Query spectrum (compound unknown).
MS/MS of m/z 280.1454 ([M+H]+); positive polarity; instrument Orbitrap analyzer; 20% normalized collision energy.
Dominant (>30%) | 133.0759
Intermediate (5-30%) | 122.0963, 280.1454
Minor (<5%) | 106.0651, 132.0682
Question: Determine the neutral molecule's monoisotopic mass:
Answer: 279.1372
Question: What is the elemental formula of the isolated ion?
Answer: C17H18N3O+
Question: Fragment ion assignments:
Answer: 133.0759 C8H9N2+, 122.0963 C8H12N+
Question: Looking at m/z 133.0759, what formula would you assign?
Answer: C8H9N2+
Question: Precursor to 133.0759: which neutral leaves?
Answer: C9H9NO
Question: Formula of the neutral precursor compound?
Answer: C17H17N3O
Question: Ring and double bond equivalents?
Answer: 11
Question: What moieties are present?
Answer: urea; benzene ring; indole
Question: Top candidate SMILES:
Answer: CCc1ccc(NC(=O)Nc2c[nH]c3ccccc23)cc1
